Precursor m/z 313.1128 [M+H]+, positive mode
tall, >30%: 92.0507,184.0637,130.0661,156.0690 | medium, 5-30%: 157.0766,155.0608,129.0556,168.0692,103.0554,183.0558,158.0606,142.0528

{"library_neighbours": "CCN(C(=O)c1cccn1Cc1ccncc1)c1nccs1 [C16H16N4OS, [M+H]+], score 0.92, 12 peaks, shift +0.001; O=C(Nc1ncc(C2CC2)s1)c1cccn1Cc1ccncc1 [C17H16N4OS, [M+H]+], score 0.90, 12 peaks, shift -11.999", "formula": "C16H16N4OS", "smiles": "c1cc(Cn2cccc2C(=O)Nc2ncc(CC)s2)ccn1", "instrument": "Bruker timsTOF Pro 2", "collision_energy": "60 eV", "ccs": "176.8"}
